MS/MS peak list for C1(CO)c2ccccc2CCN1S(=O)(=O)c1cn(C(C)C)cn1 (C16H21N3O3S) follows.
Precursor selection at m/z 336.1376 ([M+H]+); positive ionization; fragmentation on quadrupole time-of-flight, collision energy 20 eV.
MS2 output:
336.139:98[C16H22N3O3S+] 318.128:24[C16H20N3O2S+] 254.166:5 159.059:31 145.089:100[C10H11N+]
CCS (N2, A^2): 178.9
